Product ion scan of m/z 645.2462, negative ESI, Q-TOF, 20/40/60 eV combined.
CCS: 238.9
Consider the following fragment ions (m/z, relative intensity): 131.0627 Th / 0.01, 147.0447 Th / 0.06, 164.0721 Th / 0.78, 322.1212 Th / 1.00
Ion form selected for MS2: [2M-H]-. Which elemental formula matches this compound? C18H17N3O3. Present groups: carboxylic acid, amide, benzene ring, pyridine, imidazole. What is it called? (2R)-2-(2-{imidazo[1,2-a]pyridin-2-yl}acetamido)-3-phenylpropanoic acid. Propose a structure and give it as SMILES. O=C(Cc1cn2ccccc2n1)NC(Cc1ccccc1)C(=O)O.
